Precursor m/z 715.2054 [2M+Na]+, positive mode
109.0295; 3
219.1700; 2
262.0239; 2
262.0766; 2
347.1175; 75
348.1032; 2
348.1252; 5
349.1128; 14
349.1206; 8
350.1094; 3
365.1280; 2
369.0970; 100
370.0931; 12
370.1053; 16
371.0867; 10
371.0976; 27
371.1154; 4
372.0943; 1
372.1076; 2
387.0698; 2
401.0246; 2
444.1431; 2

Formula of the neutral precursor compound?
C18H19ClN2O3
What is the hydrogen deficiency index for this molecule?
10
Proper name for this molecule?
N-[3-chloro-4-(piperidine-1-carbonyl)phenyl]-2-methylfuran-3-carboxamide
What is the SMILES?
Cc1occc1C(=O)Nc1ccc(C(=O)N2CCCCC2)c(Cl)c1
Instrument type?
Bruker timsTOF Pro 2
Collision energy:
60 eV
Collision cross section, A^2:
267.8
